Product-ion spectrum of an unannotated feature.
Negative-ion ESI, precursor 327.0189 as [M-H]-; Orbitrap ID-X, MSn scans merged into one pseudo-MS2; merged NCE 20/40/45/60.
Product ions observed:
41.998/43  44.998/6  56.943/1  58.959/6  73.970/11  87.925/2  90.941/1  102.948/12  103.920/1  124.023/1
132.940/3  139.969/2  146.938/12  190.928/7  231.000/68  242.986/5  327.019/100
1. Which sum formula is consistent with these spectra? C11H12ClF3N2O2S
2. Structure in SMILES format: C(CC(F)(F)F)N(CC1CC1)C(=O)c1s[nH]c(=O)c1Cl
